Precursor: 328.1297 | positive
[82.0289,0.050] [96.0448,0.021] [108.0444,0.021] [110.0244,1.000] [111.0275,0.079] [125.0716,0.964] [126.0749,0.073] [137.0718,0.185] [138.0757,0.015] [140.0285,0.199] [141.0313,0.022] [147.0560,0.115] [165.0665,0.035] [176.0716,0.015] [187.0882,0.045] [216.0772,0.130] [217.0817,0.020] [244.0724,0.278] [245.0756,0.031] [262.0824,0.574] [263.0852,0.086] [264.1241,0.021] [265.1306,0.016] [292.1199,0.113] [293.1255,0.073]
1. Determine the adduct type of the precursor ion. [M+H]+
2. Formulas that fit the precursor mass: C17H17N3O4 (+1.6 ppm), C12H18ClN7O2 (+4.2 ppm), C9H22ClN7O2S (-6.1 ppm), C7H18ClF4N7O (+8.2 ppm), C14H21N3O4S (-8.7 ppm); 49 CHNOPSFCl formulas within 10 ppm
3. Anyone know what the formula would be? C17H17N3O4
4. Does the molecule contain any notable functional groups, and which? amide; imide; pyridine
5. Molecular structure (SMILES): Cc1ccc(O)c(NC(=O)CN2C(=O)C3C4C=CC(C4)C3C2=O)n1
6. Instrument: Bruker timsTOF Pro 2
7. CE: 40 eV
8. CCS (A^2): 175.0
